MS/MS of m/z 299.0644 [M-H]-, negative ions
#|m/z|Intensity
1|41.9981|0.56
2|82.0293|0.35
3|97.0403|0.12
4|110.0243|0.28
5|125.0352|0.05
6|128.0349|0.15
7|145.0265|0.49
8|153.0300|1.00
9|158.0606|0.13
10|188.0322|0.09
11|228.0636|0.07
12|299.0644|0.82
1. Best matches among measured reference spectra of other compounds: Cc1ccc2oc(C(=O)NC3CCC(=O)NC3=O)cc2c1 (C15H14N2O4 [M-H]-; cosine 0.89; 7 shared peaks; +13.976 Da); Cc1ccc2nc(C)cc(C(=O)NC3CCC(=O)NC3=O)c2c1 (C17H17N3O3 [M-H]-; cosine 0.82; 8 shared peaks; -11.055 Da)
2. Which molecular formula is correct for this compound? C13H11F3N2O3
3. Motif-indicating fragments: 41.9981 = cyanate
4. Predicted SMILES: O=C1CCC(NC(=O)c2ccccc2C(F)(F)F)C(=O)N1
5. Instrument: Orbitrap ID-X
6. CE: NCE 30
